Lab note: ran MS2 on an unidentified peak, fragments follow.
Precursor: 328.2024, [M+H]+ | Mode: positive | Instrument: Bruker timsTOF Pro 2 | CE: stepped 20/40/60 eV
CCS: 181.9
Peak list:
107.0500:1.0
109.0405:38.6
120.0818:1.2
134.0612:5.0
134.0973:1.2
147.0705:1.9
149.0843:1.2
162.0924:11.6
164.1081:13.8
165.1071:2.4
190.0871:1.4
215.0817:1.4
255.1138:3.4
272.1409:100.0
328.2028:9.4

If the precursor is [M+H]+, then M = 328.2024 - 1.0073 = 327.1951 Da.
27 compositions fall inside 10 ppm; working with C19H25N3O2 (+1.4 ppm; RDBE 9).
Fragments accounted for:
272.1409 C15H18N3O2+, loss of butene (C4H8)
164.1081 C10H14NO+, loss of C9H12N2O
162.0924 C10H12NO+, loss of C9H14N2O
134.0612 C8H8NO+, loss of C11H18N2O
109.0405 C5H5N2O+, loss of C14H21NO
Annotated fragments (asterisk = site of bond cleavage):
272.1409 *n1cc(C(=O)N2CC(C)Oc3cc(C)ccc32)c(C)n1
164.1081 *N1CC(C)Oc2cc(C)ccc21
162.0924 *N1CC(C)Oc2cc(C)ccc21
109.0405 *C(=O)c1cn(*)nc1C
Here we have 4-(1-tert-butyl-3-methyl-1H-pyrazole-4-carbonyl)-2,7-dimethyl-3,4-dihydro-2H-1,4-benzoxazine, C19H25N3O2, whose SMILES is Cc1ccc2c(c1)OC(C)CN2C(=O)c1cn(C(C)(C)C)nc1C.
